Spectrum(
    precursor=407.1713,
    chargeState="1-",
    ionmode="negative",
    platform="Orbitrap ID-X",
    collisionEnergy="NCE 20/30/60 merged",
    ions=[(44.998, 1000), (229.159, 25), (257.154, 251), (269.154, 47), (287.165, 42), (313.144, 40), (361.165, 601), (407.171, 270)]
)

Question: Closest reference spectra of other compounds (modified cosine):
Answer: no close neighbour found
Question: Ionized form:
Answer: [M+HCOO]-
Question: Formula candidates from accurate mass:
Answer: C11H28FN4O6P (+0.1 ppm), C20H26O6 (+0.4 ppm), C16H30F4S2 (+1.6 ppm), C17H27FO7 (-2.7 ppm), C14H27N4O5P (+3.3 ppm); 34 CHNOPSFCl formulas within 5 ppm
Question: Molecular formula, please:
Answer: C20H26O6
Question: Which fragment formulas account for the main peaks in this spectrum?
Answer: 361.165 C20H25O6-, 313.144 C19H21O4-, 287.165 C18H23O3-, 269.154 C18H21O2-, 257.154 C17H21O2-, 44.998 CHO2-
Question: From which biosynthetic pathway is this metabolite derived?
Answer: Terpenoids; Diterpenoids; Secokaurane diterpenoids
Question: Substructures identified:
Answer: lactone; ketone; alcohol
Question: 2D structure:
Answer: C123CC(CC(O)C1C14COC(O)C1C(C)(C)CCC4OC2=O)C(=C)C3=O
Question: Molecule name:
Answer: Nodosin
